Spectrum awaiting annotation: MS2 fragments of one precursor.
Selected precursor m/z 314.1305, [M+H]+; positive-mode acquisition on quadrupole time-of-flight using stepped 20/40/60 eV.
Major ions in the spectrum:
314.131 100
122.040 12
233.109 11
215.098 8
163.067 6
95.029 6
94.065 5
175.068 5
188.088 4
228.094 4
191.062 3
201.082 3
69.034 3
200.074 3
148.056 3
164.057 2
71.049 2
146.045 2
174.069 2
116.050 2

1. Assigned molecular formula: C17H16FN3O2
2. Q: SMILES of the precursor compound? C#CCNC(=O)C1CCOC1c1cnn(-c2ccccc2F)c1
3. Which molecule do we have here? (2S,3S)-2-[1-(2-fluorophenyl)-1H-pyrazol-4-yl]-N-(prop-2-yn-1-yl)oxolane-3-carboxamide
